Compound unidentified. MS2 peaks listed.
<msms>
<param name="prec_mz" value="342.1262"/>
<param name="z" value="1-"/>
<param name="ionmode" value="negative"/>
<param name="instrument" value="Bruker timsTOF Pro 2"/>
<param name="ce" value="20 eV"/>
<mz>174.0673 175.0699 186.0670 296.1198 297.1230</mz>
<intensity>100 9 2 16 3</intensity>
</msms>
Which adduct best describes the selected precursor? [M+HCOO]-
Which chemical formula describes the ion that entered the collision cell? C18H17FN3O3-
What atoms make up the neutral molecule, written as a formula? C17H16FN3O
IHD? 11
Substructures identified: nitrile; urea; benzene ring; aryl fluoride
Structure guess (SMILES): N#Cc1ccc(CNC(=O)NCCc2cccc(F)c2)cc1
